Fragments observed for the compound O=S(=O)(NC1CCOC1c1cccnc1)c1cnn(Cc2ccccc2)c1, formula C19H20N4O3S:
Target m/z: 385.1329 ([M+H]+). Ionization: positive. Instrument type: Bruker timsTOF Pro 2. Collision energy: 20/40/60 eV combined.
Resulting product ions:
m/z         norm. int.
-----------------------
91.0543     100
108.0445    7
120.0811    2
147.0920    3
148.0760    3
163.0868    2
221.0382    5
385.1333    87
